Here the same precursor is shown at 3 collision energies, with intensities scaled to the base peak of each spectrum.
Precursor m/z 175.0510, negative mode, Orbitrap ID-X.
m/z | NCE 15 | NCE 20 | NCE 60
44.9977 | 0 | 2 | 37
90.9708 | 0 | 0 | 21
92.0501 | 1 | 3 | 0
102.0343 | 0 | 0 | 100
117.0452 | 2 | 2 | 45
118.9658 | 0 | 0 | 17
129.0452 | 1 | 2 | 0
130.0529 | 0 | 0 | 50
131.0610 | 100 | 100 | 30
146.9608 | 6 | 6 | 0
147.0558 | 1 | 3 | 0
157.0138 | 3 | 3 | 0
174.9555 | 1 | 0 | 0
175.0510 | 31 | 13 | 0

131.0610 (C8H7N2-) is most intense at low collision energy but is overtaken by 102.0343 (C7H4N-) at high collision energy.
Q: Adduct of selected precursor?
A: [M-H]-
Q: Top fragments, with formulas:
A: 131.0610 C8H7N2-, 130.0529 C8H6N2-, 117.0452 C7H5N2-, 102.0343 C7H4N-, 44.9977 CHO2-
Q: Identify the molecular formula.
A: C9H8N2O2
Q: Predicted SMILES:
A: O=C(O)c1cccc2ncn(C)c12
